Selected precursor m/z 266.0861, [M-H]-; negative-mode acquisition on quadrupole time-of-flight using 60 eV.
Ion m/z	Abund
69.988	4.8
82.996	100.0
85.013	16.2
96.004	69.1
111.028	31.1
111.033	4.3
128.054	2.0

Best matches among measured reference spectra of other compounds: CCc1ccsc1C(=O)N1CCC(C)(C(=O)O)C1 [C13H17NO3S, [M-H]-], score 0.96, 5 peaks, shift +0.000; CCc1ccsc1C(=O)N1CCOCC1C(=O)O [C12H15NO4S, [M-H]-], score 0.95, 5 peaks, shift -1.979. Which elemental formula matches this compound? C13H17NO3S. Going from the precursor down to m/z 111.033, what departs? C8H11OS. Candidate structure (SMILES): CCc1ccsc1C(=O)N1CCC(C(=O)O)CC1.
